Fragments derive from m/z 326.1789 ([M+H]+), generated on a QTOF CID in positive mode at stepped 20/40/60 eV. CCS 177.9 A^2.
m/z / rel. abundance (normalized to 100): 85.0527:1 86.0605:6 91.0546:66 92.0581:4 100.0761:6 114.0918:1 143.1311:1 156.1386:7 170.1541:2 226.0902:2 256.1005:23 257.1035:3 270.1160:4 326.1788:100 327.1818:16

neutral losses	C4H8 (butene) to 270.1160
formula	C17H27NO3S
name	2-tert-butyl-4-(2-phenylmethanesulfonylethyl)morpholine
smiles	c1ccc(CS(=O)(=O)CCN2CCOC(C(C)(C)C)C2)cc1
